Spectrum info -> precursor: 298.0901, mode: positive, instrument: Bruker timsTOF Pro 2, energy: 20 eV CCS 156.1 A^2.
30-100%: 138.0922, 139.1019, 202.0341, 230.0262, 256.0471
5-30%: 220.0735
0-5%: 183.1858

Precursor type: [M+H-CH3OH]+
What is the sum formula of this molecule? C15H20FNO4S
Unsaturation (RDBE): 6
Suggested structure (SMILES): COC1CCC2OCCN(S(=O)(=O)c3ccccc3F)C2C1
